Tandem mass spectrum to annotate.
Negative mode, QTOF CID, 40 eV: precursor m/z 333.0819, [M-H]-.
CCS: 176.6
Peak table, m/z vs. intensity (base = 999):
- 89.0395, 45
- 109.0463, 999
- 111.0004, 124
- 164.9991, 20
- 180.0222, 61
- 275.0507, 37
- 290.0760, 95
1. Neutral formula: C17H16ClFN2O2
2. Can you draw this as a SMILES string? Cc1ccc(F)cc1C(=O)NC(C)(C(N)=O)c1cccc(Cl)c1
